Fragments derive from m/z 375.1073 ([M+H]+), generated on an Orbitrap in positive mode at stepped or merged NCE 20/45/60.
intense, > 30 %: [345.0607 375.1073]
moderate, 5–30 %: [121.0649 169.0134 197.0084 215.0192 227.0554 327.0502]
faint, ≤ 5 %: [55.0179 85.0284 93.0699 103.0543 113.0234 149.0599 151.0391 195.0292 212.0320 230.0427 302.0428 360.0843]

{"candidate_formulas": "C19H18O8 (-0.4 ppm), C18H13F3N4O2 (+2.6 ppm), C14H27ClO5S2 (+3.2 ppm), C13H19F4N2O4P (-4.9 ppm); 75 CHNOPSFCl formulas within 5 ppm", "formula": "C19H18O8", "precursor_ion": "C19H19O8+", "class": "O-methylated flavonoids", "groups": "phenol; methoxy; benzene ring", "smiles": "COc1cccc(O)c1-c1cc(=O)c2c(O)c(OC)c(OC)c(OC)c2o1", "name": "Skullcapflavone II", "main_genus": "Scutellaria"}
